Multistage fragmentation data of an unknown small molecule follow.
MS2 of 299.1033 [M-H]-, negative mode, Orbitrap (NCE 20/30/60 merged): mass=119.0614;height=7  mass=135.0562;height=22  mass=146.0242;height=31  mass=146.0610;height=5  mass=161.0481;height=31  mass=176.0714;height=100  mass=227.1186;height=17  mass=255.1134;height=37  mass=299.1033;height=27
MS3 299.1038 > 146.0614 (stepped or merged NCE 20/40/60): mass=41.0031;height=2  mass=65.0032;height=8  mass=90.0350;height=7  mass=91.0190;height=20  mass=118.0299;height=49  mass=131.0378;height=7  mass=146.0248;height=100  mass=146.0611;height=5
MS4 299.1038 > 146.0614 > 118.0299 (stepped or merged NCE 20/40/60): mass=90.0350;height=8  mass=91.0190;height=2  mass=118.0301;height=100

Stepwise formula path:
C16H15N2O4- -(C7H7NO3)-> C9H8NO- -(C2H4)-> C7H4NO-
FORMULA	C16H16N2O4
SMILES	COc1cccc(CN(C)C(=O)c2ccc(C(=O)O)cn2)c1
